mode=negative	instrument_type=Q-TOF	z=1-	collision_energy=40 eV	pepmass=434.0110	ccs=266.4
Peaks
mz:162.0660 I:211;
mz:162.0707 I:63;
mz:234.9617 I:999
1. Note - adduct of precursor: [M+Cl]-
2. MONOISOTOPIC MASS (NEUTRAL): 399.0420
3. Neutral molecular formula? C17H13ClF3N3OS
4. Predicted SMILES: c12ccc(C(F)(F)F)cc1sc(C(=O)NC1CCc3cn[nH]c3C1)c2Cl
5. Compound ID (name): 3-chloro-N-(4,5,6,7-tetrahydro-1H-indazol-6-yl)-6-(trifluoromethyl)-1-benzothiophene-2-carboxamide
